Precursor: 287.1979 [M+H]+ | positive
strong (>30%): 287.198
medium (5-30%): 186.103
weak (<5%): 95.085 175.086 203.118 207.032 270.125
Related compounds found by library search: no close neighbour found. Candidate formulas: C15H22N6 (+0.1 ppm), C17H25F3 (-0.7 ppm), C12H23FN6O (-3.9 ppm), C14H26F4O (-4.7 ppm), C14H26N2O4 (+4.8 ppm). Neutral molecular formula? C15H22N6. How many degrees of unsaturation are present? 8. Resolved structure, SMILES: Cc1nc(C2CCCN(c3cc(C(C)C)ncn3)C2)n[nH]1. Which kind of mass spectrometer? Orbitrap ID-X. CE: 20% (normalized).
